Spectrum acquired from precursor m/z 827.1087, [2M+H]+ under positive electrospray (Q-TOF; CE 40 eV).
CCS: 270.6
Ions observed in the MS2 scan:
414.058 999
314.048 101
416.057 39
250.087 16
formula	C19H15N3O4S2
smiles	Cc1c(C(=O)Nc2ccc(S(=O)(=O)Nc3nccs3)cc2)oc2ccccc12
